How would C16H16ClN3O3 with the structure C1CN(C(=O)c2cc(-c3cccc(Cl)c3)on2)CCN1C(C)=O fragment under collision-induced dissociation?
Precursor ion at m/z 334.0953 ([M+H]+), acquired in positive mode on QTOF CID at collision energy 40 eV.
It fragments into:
Product m/z Intensity   Ion
-----------------------------------
113.0713    39.2        C5H9N2O+
138.9950    15.8
205.0169    53.4        C10H6ClN2O+
206.0011    69.2        C10H5ClNO2+
249.0430    100.0       C12H10ClN2O2+
